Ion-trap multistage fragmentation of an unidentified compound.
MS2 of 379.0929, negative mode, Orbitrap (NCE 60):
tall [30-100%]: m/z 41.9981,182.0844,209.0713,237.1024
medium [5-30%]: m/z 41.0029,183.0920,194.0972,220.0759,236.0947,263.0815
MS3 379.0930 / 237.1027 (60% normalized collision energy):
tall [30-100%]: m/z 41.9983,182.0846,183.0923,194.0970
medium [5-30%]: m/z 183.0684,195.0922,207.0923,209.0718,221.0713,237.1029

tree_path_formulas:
C20H15N2O6-, minus C5H2O5 gives C15H13N2O-
In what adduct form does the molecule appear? [M-H]-
Neutral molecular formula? C20H16N2O6
Class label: Benzenoids > Benzene and substituted derivatives > Biphenyls and derivatives
Give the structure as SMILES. O=C(O)C=CC(=O)Nc1ccc(-c2ccc(NC(=O)C=CC(=O)O)cc2)cc1
